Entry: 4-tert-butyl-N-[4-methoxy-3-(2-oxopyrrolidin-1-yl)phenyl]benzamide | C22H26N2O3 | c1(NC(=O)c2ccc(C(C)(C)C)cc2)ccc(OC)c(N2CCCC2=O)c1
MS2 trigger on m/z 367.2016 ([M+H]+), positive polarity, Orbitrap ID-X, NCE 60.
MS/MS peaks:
peak_mz|relative abundance|assignment
91.0538|5|C7H7+
105.0695|6|
119.0600|7|C7H7N2+
144.0441|2|C9H6NO+
146.0723|13|C10H10O+
161.0958|100|C11H13O+
